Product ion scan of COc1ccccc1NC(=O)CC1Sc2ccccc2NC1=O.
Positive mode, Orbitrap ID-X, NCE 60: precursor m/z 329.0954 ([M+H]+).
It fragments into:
m/z=109.0518, int=9; m/z=124.0753, int=12; m/z=136.0212, int=63; m/z=150.0368, int=8; m/z=160.0212, int=4; m/z=164.0161, int=100; m/z=178.0318, int=3; m/z=188.0162, int=13
